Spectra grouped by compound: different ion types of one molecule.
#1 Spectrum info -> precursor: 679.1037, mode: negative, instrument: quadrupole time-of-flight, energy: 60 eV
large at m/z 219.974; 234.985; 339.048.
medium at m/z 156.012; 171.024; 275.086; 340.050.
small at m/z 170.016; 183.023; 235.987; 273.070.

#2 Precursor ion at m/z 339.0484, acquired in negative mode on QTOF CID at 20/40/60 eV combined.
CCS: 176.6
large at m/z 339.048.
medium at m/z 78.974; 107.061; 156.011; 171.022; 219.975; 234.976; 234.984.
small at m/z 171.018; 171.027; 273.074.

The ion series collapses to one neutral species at 340.0555 from 679.1037 as [2M-H]-; 340.0557 from 339.0484 as [M-H]-.
FORMULA: C14H16N2O4S2
FRAGMENTS: from the [M-H]- precursor, 234.984 C6H7N2O4S2-; 219.975 C6H6NO4S2-; 156.011 C6H6NO2S-; 78.974 HNO2S-
SMILES: Cc1ccc(CNS(=O)(=O)c2cccc(S(N)(=O)=O)c2)cc1
